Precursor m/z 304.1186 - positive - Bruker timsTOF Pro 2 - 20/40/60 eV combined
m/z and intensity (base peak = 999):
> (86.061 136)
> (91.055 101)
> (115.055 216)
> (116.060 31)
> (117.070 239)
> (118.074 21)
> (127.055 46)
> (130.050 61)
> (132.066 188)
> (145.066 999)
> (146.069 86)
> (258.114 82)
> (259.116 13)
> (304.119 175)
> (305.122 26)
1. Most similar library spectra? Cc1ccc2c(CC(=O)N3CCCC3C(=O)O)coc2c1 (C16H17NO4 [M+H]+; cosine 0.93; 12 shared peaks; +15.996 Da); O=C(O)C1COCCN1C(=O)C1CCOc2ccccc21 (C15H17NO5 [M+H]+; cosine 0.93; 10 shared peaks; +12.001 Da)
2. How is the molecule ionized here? [M+H]+
3. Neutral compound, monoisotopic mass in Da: 303.1107
4. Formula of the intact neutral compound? C16H17NO5
5. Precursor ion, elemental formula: C16H18NO5+
6. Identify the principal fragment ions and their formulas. 258.114 C15H16NO3+; 145.066 C10H9O+; 132.066 C5H10NO3+; 130.050 C5H8NO3+; 117.070 C9H9+; 115.055 C9H7+; 91.055 C7H7+; 86.061 C4H8NO+
7. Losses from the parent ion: CH2O2 (formic acid (or H2O + CO)) to 258.114
8. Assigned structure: CC(C(=O)N1CCOC(C(=O)O)C1)c1cc2ccccc2o1
